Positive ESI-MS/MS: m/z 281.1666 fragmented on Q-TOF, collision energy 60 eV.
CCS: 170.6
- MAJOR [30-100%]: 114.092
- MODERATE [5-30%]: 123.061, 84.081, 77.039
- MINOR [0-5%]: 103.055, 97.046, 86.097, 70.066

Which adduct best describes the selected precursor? [M+H]+. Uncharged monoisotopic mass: 280.1587. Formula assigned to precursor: C15H22FN2O2+. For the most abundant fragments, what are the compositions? 123.061 C8H8F+; 114.092 C6H12NO+; 84.081 C5H10N+; 77.039 C6H5+; 70.066 C4H8N+. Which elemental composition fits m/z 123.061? C8H8F+. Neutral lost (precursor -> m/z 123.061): C7H14N2O2. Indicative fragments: 77.039 = phenyl. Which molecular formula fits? C15H21FN2O2. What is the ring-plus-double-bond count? 6. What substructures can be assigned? amide; tertiary amine; benzene ring; morpholine; aryl fluoride. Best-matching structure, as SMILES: Cc1cc(CNC(=O)C(C)N2CCOCC2)ccc1F.
